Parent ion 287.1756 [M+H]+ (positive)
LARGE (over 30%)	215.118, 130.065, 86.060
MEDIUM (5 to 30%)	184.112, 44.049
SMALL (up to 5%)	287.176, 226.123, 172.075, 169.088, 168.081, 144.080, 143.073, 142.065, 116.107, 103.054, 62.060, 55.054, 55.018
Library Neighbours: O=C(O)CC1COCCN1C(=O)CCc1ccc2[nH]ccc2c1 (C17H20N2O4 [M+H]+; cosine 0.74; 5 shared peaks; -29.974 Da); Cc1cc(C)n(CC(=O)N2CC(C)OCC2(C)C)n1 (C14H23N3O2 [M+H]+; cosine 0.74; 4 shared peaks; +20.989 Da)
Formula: C17H22N2O2
Fragments: 215.118 C13H15N2O+; 130.065 C9H8N+; 116.107 C6H14NO+; 86.060 C4H8NO+; 44.049 C2H6N+
Smiles: C=C(C)COCCNC(=O)CCc1c[nH]c2ccccc12
Instrument: Orbitrap ID-X
Collision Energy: stepped or merged NCE 15/20/60
